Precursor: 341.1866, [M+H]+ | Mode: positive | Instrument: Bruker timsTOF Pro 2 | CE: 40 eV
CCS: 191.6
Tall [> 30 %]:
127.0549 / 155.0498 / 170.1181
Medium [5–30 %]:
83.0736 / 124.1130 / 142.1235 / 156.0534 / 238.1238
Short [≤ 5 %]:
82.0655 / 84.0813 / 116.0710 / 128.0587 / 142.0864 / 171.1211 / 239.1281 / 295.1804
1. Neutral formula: C20H24N2O3
2. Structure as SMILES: C1CCC(NC(=O)c2ccc3ccccc3c2)CN1C(CC)C(=O)O
